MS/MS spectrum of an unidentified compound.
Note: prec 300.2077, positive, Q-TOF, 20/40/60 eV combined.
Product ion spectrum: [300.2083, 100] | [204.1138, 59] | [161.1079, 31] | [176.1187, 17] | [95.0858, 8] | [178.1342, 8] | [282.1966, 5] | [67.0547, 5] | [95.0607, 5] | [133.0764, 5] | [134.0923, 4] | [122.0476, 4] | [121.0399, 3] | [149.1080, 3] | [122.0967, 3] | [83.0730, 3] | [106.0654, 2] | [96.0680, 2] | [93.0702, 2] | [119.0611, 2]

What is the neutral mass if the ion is [M+H]+? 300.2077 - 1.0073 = 299.2004 Da.
Formula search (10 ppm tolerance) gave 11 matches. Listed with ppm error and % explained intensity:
C18H25N3O +2.2 ppm, 97%
C8H23F2N9O +3.5 ppm, 77%
C8H26FN9S -3.9 ppm, 37%
C11H22FN9 +7.4 ppm, 56%
Top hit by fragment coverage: C18H25N3O [+2.2 ppm, RDBE 8]
Identify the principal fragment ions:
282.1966 C18H24N3+, loss of water (H2O)
204.1138 C11H14N3O+, loss of C7H12
178.1342 C10H16N3+, loss of C8H10O
176.1187 C10H14N3+, loss of C8H12O
161.1079 C10H13N2+, loss of C8H13NO
133.0764 C8H9N2+, loss of C10H17NO
95.0858 C7H11+, loss of C11H15N3O
95.0607 C5H7N2+, loss of C13H19NO
67.0547 C5H7+, loss of C13H19N3O
Substructure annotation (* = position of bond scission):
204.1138 *C(=O)Nc1ccc(N2CCCCC2)cn1
178.1342 *Nc1ccc(N2CCCCC2)cn1
176.1187 *Nc1ccc(N2CCCCC2)cn1
161.1079 *c1ccc(N2CCCCC2)cn1
The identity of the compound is C1(C(C(=O)Nc2ccc(N3CCCCC3)cn2)C2CC2)CC1, formula C18H25N3O.
